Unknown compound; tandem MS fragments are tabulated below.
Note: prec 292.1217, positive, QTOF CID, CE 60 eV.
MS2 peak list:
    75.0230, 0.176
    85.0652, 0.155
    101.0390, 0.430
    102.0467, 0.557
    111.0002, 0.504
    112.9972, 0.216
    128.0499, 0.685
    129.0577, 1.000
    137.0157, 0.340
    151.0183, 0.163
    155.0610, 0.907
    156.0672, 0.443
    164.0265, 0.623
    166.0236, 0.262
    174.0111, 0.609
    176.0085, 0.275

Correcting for [M+H]+, the parent compound comes out at 292.1217 - 1.0073 = 291.1144 Da.
Of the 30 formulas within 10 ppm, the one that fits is C15H18ClN3O (+2.0 ppm, RDBE 8).
How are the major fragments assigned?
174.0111 C10H5ClN+, loss of C5H14N2O
155.0610 C10H7N2+, loss of C5H12ClNO
128.0499 C9H6N+, loss of C6H13ClN2O
111.0002 C6H4Cl+, loss of C9H15N3O
85.0652 C5H9O+, loss of C10H10ClN3
75.0230 C6H3+, loss of C9H16ClN3O
Interpreted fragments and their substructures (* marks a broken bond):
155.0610 *Cc1c[nH]nc1-c1ccc(*)cc1
111.0002 *c1ccc(Cl)cc1
85.0652 *CC1CCCO1
75.0230 *c1ccc(*)cc1
Compound: {[3-(4-chlorophenyl)-1H-pyrazol-4-yl]methyl}[(oxolan-2-yl)methyl]amine. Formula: C15H18ClN3O. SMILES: Clc1ccc(-c2n[nH]cc2CNCC2CCCO2)cc1.
Be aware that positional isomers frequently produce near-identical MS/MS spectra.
